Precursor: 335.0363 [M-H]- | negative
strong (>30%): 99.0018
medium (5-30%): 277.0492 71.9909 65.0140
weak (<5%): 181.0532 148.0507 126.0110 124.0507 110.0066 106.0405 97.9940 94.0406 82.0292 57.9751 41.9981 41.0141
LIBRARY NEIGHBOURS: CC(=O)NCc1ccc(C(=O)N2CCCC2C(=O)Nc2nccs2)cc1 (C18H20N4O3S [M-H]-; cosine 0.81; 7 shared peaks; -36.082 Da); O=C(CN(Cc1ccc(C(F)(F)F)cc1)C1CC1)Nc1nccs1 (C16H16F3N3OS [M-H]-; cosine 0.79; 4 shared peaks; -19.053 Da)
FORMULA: C14H13ClN4O2S
SMILES: O=C(CN1CCN(c2cccc(Cl)c2)C1=O)Nc1nccs1
INSTRUMENT: Orbitrap ID-X
COLLISION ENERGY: NCE 60
